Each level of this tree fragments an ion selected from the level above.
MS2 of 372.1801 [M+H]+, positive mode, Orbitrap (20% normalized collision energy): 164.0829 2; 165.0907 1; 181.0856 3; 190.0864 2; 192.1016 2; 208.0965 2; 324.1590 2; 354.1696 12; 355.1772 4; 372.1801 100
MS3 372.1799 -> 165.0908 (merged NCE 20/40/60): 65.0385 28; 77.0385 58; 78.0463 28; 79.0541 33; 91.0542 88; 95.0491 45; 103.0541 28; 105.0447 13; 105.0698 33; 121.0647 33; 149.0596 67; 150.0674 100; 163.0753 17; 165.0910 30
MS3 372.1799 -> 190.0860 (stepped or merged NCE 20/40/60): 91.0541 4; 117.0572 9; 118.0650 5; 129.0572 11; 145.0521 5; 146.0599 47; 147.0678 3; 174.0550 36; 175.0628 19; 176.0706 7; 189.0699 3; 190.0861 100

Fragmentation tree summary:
C21H26NO5+ -(C11H13NO3)-> C10H13O2+
C21H26NO5+ -(C10H14O3)-> C11H12NO2+
formula: C21H25NO5
name: Corynoxidine
smiles: COc1cc2c(cc1OC)C1Cc3ccc(OC)c(OC)c3C[N+]1([O-])CC2
